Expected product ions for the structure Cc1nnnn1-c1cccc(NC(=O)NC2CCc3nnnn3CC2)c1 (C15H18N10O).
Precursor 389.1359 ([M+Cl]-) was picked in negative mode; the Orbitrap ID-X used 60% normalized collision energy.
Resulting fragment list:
n;Product m/z;rel_int
1;42.0094;92
2;107.0610;28
3;131.0485;590
4;131.0610;139
5;145.0642;279
6;146.0720;163
7;152.0938;227
8;174.0781;999
